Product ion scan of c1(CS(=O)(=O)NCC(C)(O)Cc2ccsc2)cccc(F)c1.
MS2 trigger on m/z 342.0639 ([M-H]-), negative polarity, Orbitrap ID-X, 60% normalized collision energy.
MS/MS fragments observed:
+++ over 30%: m/z 63.9618	109.0452
++ 5 to 30%: m/z 64.9696	78.9726	134.0603	188.0177
+ up to 5%: m/z 91.9805	173.0070
